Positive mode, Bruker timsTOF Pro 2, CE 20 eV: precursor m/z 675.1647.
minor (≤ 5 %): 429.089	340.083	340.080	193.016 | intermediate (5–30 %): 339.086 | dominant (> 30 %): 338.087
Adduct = [2M+H]+
Neutral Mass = 337.0784
Formula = C16H16FNO4S
